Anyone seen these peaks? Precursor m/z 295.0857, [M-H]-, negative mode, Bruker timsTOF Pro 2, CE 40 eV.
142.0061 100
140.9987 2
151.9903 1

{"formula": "C14H17ClN2O3", "fragments": "142.0061 C6H5ClNO-", "smiles": "CCC1CC(C(=O)Nc2cccc(Cl)c2O)CC(=O)N1"}
